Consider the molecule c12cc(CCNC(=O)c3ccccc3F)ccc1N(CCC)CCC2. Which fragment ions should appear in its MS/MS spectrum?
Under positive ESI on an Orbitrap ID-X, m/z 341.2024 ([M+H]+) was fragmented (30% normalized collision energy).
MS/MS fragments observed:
ions = {146.0964: (20, "C10H12N+"), 159.1042: (195, "C11H13N+"), 160.1120: (64, "C11H14N+"), 202.1590: (999, "C14H20N+"), 341.1993: 225}
